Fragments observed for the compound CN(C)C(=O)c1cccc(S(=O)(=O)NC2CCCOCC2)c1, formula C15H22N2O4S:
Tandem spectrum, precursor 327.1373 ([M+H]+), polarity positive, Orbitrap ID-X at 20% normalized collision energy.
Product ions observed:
43.018 4
57.033 3
79.054 2
81.070 100
99.080 58
229.064 72
327.137 18
